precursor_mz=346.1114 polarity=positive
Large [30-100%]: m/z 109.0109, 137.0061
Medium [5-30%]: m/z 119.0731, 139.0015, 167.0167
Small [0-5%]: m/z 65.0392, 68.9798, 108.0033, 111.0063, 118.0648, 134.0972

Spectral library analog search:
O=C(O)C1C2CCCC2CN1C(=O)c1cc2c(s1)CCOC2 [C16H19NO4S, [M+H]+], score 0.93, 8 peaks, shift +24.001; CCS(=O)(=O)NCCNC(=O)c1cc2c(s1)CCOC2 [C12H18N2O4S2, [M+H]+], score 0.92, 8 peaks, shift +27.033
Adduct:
[M+H]+
Elemental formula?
C18H19NO4S
Exercise: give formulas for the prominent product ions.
167.0167 C8H7O2S+; 137.0061 C7H5OS+; 134.0972 C9H12N+; 119.0731 C8H9N+; 109.0109 C6H5S+
Sum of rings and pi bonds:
10
Which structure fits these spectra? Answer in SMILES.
CN(C(=O)c1cc2c(s1)CCOC2)C(Cc1ccccc1)C(=O)O
Instrument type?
Bruker timsTOF Pro 2
Collision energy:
60 eV
Collision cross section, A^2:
176.8
